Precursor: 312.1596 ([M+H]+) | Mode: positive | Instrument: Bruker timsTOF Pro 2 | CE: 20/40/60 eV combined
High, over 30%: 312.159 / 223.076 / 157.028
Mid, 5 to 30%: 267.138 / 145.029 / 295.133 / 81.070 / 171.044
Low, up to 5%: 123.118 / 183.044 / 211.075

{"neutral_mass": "311.1513", "formula": "C14H22ClN5O", "groups": "amide, aniline nitrogen, piperidine, pyrimidine, aryl chloride", "smiles": "CC(C)(CC1CCCN(c2ncnc(N)c2Cl)C1)C(N)=O"}
